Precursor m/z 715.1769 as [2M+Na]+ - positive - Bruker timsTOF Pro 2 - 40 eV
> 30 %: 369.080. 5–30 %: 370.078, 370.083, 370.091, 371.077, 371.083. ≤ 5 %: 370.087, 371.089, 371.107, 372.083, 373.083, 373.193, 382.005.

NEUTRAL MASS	346.0922
FORMULA	C16H18N4OS2
